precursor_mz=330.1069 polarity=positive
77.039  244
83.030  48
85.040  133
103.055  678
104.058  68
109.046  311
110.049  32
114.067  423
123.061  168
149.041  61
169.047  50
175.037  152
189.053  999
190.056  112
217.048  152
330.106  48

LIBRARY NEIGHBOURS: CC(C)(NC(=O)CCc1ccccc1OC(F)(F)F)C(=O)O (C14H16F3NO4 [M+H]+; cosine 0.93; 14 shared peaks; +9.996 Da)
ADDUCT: [M+H]+
NEUTRAL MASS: 329.0987
CANDIDATE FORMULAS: C17H16FN3OS (-0.6 ppm), C9H20FN5O3S2 (+1.4 ppm), C10H20ClN3O7 (+2.0 ppm), C14H14F3N3O3 (+2.7 ppm); 61 CHNOPSFCl formulas within 10 ppm
FORMULA: C14H14F3N3O3
PRECURSOR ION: C14H15F3N3O3+
FRAGMENTS: 189.053 C9H8F3O+; 114.067 C4H8N3O+; 77.039 C6H5+
SMILES: Cc1noc(CNC(=O)CCc2ccccc2OC(F)(F)F)n1
INSTRUMENT: Bruker timsTOF Pro 2
COLLISION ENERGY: stepped 20/40/60 eV
CCS: 162.1
